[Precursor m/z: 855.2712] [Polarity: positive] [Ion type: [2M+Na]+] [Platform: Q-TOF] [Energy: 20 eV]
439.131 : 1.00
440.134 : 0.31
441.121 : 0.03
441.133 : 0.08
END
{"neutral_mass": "416.1406", "formula": "C21H24N2O5S"}
